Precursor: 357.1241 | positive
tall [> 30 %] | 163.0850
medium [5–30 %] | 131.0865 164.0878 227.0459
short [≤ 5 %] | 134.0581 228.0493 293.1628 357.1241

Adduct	[M+Na]+
Formula	C17H22N2O3S
Name	5-tert-butyl-3-[(1,2,3,4-tetrahydronaphthalene-1-sulfonyl)methyl]-1,2,4-oxadiazole
Smiles	CC(C)(C)c1nc(CS(=O)(=O)C2CCCc3ccccc32)no1
Instrument	Bruker timsTOF Pro 2
Collision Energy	20 eV
Ccs	187.9
